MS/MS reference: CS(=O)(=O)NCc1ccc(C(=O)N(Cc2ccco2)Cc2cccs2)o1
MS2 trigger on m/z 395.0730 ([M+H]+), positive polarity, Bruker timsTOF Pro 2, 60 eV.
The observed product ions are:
97.0113,100|81.0340,35|122.0242,28|94.0292,4|95.0130,3
Ion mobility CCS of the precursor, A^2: 186.3
